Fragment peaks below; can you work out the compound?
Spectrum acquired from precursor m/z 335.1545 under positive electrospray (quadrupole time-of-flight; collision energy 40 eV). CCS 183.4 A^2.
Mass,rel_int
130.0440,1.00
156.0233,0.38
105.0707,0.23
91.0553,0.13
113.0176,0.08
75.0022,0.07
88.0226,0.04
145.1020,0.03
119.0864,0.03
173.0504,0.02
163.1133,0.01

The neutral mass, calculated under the [M+H]+ assumption, is 335.1545 - 1.0073 = 334.1472 Da.
Exam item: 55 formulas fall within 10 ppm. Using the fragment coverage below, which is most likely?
C13H23FN4O3S -0.8 ppm, 100%
C14H27N2O3PS -2.3 ppm, 100%
C16H22N4O2S +2.6 ppm, 100%
C10H24F2N4O4S -4.2 ppm, 100%
C11H23ClN8S +5.2 ppm, 100%
Candidates C16H22N4O2S and C11H23ClN8S share identical fragment coverage; final call C16H22N4O2S (+2.6 ppm, RDBE 8).
Product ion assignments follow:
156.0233 C5H6N3OS+, loss of C11H17NO
145.1020 C11H13+, loss of C5H10N4O2S
130.0440 C4H8N3S+, loss of C12H15NO2
113.0176 C4H5N2S+, loss of C12H18N2O2
91.0553 C7H7+, loss of C9H16N4O2S; benzyl/tropylium
Rough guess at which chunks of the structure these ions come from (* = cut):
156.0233 *C(=O)Nc1nnc(CC)s1
145.1020 *CC(C)(C)C(*)c1ccccc1
130.0440 *Nc1nnc(CC)s1
113.0176 *c1nnc(CC)s1
The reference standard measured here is 3-(5-ethyl-1,3,4-thiadiazol-2-yl)-1-(3-hydroxy-2,2-dimethyl-1-phenylpropyl)urea, C16H22N4O2S, CCc1nnc(NC(=O)NC(c2ccccc2)C(C)(C)CO)s1.
